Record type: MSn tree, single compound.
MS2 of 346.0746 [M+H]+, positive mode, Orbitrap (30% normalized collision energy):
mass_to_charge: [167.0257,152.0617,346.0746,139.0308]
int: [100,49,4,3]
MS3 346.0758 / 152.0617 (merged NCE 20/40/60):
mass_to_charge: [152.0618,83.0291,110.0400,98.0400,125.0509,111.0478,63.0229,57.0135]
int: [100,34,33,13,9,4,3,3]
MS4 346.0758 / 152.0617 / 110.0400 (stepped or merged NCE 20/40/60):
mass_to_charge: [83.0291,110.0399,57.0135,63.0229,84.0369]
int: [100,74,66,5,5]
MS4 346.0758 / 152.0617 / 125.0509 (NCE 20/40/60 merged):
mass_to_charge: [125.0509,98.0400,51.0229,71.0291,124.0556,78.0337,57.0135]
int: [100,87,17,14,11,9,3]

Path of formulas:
C17H14ClFN3O2+, minus C10H7ClO2 gives C7H7FN3+, minus CH2N2 gives C6H5FN+
C17H14ClFN3O2+, minus C10H7ClO2 gives C7H7FN3+, minus CHN gives C6H6FN2+
1. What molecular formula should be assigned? C17H13ClFN3O2
2. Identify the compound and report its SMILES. O=C(Nc1n[nH]c2ccc(F)cc12)C1CCOc2ccc(Cl)cc21
